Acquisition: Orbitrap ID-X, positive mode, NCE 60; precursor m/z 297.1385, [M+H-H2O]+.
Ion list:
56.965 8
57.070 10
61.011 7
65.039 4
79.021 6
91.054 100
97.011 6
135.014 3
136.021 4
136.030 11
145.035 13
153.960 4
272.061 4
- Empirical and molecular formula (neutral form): C21H18N2O
- Annotated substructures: alcohol; benzene ring; imidazole
- In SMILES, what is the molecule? OC(c1ccccc1)c1nc2ccccc2n1Cc1ccccc1
